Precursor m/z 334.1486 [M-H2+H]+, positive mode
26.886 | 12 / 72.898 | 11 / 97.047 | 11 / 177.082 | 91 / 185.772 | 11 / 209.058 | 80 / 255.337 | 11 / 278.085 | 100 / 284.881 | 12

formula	C18H25NO3S
fragments	278.085 C14H16NO3S+, 177.082 C7H15NO2S+
smiles	O=C(NCCC1CCS(=O)(=O)CC1)C1CCCc2ccccc21
instrument	Bruker timsTOF Pro 2
collision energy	stepped 20/40/60 eV
ccs	165.2
